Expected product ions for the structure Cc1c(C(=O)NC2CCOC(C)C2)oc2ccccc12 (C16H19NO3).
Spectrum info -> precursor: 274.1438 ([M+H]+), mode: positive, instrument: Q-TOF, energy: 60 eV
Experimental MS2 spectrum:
strong (>30%): 103.0543 [C8H7+] 159.0447 [C10H7O2+] 77.0386 [C6H5+]
medium (5-30%): 115.0549 [C9H7+] 131.0495 [C9H7O+] 105.0708 [C8H9+] 79.0541 [C6H7+]
weak (<5%): 102.0466 [C8H6+] 81.0703 [C6H9+]
Ion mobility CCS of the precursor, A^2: 163.8
